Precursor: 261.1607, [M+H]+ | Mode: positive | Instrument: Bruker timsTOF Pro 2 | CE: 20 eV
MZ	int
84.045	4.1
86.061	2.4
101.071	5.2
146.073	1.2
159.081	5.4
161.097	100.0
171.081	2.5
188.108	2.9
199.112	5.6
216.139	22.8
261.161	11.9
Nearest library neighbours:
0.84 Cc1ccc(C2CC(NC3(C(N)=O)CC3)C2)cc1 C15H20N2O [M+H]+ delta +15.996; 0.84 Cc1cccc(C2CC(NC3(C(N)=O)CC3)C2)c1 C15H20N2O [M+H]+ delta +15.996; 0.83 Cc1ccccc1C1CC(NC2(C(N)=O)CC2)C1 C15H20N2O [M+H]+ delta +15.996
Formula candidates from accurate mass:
C12H21FN2O3 (-0.8 ppm), C8H20N8S (+1.0 ppm), C15H20N2O2 (+3.6 ppm); 9 CHNOPSFCl formulas within 10 ppm
So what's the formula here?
C15H20N2O2
Loss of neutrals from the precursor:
CH3NO (formamide (or NH3 + CO)) to 216.139
Top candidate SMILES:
COc1cccc2c1CCC(NC1(C(N)=O)CC1)C2
